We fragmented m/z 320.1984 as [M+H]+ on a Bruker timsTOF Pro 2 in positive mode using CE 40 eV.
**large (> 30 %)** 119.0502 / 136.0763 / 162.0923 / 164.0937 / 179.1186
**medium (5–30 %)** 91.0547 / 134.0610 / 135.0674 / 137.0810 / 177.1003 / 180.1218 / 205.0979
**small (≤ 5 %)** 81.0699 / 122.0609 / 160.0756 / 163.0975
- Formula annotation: C17H25N3O3
- Give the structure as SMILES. CC1(C)OCCC1NC(=O)N1CCN(c2cccc(O)c2)CC1
